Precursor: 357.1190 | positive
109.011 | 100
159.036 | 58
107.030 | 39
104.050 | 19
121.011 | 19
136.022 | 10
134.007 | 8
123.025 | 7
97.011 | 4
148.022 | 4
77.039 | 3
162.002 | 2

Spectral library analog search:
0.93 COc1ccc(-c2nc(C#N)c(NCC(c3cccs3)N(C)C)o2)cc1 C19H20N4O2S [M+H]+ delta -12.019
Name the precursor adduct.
[M+H]+
So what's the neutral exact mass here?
356.1107
Elemental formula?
C18H17FN4OS
Can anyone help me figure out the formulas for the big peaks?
159.036 C9H4FN2+; 136.022 C7H6NS+; 109.011 C6H5S+
Rings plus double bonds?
12
Assigned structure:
CN(C)C(CNc1oc(-c2ccccc2F)nc1C#N)c1cccs1
MS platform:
Bruker timsTOF Pro 2
Which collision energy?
60 eV
Collision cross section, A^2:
185.4
